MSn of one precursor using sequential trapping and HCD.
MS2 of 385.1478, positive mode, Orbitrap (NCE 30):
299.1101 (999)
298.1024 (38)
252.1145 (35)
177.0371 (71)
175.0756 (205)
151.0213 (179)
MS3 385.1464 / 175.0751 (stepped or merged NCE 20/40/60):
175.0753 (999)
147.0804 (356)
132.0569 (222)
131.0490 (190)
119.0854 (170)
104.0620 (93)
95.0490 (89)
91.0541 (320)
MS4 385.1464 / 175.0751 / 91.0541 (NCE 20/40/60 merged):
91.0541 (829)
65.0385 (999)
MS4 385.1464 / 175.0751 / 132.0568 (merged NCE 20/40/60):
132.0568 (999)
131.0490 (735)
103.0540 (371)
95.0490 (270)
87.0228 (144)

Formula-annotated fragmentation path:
C22H25O4S+, minus C11H14O2S gives C11H11O2+, minus C4H4O2 gives C7H7+
C22H25O4S+, minus C11H14O2S gives C11H11O2+, minus C2H3O gives C9H8O+
{"adduct": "[M+H]+", "formula": "C22H24O4S", "name": "Elafibranor", "smiles": "CSc1ccc(C(=O)C=Cc2cc(C)c(OC(C)(C)C(=O)O)c(C)c2)cc1"}
